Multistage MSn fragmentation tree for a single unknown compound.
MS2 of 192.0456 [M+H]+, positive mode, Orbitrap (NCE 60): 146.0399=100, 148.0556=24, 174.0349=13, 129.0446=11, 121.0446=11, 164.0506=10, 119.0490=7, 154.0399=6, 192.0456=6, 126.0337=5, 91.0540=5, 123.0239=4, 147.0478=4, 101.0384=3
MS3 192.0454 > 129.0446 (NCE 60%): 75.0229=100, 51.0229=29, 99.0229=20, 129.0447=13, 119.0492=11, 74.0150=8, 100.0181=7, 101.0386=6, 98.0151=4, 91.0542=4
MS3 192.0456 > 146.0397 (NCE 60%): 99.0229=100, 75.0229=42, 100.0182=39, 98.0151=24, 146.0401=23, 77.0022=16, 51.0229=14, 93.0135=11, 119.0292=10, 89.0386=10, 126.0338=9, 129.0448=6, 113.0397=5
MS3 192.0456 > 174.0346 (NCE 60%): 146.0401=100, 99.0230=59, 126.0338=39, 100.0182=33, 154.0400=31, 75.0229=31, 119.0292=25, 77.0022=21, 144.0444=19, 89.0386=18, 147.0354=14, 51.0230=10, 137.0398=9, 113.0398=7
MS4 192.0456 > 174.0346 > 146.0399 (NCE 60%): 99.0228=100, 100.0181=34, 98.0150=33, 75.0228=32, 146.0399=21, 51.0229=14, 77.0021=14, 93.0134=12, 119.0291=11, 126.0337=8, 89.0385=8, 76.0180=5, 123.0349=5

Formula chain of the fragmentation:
C10H7FNO2+ -(CH2O2)-> C9H5FN+
C10H7FNO2+ -(H2O)-> C10H5FNO+ -(CO)-> C9H5FN+
State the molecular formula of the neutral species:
C10H6FNO2
Annotation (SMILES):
O=C(O)c1ccc(F)c2ccncc12
